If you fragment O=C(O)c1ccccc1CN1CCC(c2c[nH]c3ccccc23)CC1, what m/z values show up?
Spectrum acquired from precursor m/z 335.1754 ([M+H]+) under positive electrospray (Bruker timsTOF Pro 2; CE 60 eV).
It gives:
DOMINANT [>30%]: m/z 77.0395 [C6H5+]; 79.0552 [C6H7+]; 135.0446 [C8H7O2+]
INTERMEDIATE [5-30%]: m/z 91.0555 [C7H7+]; 107.0498 [C7H7O+]; 129.0706 [C10H9+]; 130.0658 [C9H8N+]; 133.0292 [C8H5O2+]; 144.0814 [C10H10N+]; 146.0610 [C9H8NO+]; 156.0815 [C11H10N+]
MINOR [<5%]: m/z 82.0661 [C5H8N+]; 117.0578 [C8H7N+]; 118.0663 [C8H8N+]; 119.0489 [C8H7O+]; 128.0628 [C10H8+]
